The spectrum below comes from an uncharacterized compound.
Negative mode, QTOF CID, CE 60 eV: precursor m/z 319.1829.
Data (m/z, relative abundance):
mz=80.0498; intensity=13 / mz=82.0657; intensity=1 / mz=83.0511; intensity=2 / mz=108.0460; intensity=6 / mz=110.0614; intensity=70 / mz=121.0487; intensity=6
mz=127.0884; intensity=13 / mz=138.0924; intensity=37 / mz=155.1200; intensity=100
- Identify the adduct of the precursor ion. [M-H]-
- What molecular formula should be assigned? C18H25FN2O2
- Any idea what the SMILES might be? CCNC(=O)C1(NC(=O)CC(C)c2ccc(F)cc2)CCCC1
